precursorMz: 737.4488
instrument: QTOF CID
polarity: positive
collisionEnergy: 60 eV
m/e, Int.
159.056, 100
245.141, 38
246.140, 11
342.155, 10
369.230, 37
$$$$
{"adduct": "[2M+H]+", "formula": "C21H28N4O2", "smiles": "Cn1cnc2cc(C(=O)N3CCN(C(=O)CC4CCCCC4)CC3)ccc21"}
